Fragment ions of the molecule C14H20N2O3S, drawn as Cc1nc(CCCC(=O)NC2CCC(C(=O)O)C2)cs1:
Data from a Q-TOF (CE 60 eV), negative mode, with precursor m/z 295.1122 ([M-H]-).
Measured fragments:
strong (>30%): 128.0713 [C6H10NO2-] 70.9960
medium (5-30%): 99.0274 74.0074 97.0119 [C5H5S-] 142.0343 82.0666 [C5H8N-]
weak (<5%): 108.0837 126.0938 [C7H12NO-] 166.0341 [C8H8NOS-] 111.0454 [C6H7O2-] 112.0227 [C5H6NS-] 124.0224 [C6H6NS-] 106.0677 [C7H8N-] 110.0609 [C6H8NO-]
CCS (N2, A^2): 173.2
